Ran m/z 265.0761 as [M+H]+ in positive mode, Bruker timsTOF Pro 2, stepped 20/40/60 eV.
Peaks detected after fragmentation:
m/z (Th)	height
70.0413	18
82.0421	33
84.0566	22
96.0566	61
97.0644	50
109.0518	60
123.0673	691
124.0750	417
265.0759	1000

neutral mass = 264.0681
precursor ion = C11H13N4O2S+
fragments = 123.0673 C5H7N4+, 109.0518 C4H5N4+, 96.0566 C4H6N3+
formula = C11H12N4O2S
rdbe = 8
groups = aniline nitrogen, sulfonamide, benzene ring
smiles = O=S(=O)(c1ccccc1)N1CCCn2ncnc21
name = 4-(benzenesulfonyl)-4H,5H,6H,7H-[1,2,4]triazolo[1,5-a]pyrimidine
